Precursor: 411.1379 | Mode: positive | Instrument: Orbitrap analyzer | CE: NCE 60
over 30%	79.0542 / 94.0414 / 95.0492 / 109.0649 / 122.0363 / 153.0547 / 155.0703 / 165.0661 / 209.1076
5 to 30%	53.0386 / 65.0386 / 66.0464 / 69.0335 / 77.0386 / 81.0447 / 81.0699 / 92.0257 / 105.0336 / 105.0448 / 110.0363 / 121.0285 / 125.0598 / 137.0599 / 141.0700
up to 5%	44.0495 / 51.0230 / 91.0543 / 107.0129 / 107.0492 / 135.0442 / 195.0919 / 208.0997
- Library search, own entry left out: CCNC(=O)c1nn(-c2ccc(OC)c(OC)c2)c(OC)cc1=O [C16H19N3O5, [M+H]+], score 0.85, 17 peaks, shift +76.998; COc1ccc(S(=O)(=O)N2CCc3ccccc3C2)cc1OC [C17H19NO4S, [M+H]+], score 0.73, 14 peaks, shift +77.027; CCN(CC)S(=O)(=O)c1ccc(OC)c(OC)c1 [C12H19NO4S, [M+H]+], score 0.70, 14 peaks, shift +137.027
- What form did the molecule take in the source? [M+H]+
- From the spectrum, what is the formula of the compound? C22H22N2O4S
- Motif-indicating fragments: 77.0386 = phenyl
- Structure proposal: COc1ccc(S(=O)(=O)N2CCN=C2Cc2cccc3ccccc23)cc1OC
- What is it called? 1-[(3,4-dimethoxyphenyl)sulfonyl]-2-(naphthylmethyl)-2-imidazoline
